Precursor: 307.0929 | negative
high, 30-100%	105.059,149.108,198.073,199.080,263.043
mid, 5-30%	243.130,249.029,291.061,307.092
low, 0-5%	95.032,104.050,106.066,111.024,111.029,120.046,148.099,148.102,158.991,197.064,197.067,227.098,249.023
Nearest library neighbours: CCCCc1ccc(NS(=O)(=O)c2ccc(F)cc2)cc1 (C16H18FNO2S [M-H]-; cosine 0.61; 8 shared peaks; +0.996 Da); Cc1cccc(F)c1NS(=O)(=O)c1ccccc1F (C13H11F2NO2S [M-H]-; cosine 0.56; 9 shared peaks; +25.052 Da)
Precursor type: [M-H]-
Q: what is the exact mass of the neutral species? 308.0995
Formula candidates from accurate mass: C11H20ClF3O4 (-0.1 ppm), C15H17FN2O2S (+2.3 ppm), C14H19ClF2O3 (+3.6 ppm), C10H15F3N6S (-9.5 ppm); 51 CHNOPSFCl formulas within 10 ppm
Empirical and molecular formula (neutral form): C15H17FN2O2S
Give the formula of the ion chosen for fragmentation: C15H16FN2O2S-
Structural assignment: c1ccc(F)cc1S(=O)(=O)Nc1cccc(CN(C)C)c1
Which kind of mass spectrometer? Bruker timsTOF Pro 2
Energy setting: 40 eV
Collision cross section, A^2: 170.3
